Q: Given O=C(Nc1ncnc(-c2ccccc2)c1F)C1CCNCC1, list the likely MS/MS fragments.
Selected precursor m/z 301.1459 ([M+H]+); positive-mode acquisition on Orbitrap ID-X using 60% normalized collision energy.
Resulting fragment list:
> 30 %: 175.067 190.077 202.077 301.146
5–30 %: 67.054 69.070 82.065 112.076 228.093 236.118 256.124 284.120
